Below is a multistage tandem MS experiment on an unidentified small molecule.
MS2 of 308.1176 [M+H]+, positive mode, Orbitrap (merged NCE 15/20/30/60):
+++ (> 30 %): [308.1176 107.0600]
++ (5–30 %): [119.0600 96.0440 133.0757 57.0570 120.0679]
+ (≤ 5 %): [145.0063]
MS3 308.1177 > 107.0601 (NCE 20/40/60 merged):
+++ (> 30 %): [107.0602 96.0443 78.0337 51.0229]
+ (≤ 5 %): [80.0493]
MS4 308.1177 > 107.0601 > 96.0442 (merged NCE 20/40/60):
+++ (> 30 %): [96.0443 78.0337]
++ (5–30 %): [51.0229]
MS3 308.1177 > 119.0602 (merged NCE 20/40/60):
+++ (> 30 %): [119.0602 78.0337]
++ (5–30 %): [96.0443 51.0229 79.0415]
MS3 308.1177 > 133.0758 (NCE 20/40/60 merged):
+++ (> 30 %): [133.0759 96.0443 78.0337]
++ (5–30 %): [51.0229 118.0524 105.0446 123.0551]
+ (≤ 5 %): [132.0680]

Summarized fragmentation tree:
C13H18N5O2S+ -(C7H11N3O2S)-> C6H7N2+
C13H18N5O2S+ -(C6H11N3O2S)-> C7H7N2+
C13H18N5O2S+ -(C5H9N3O2S)-> C8H9N2+
1. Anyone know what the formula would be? C13H17N5O2S
2. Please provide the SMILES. CN(C1CN(c2ccccn2)C1)S(=O)(=O)c1cnn(C)c1
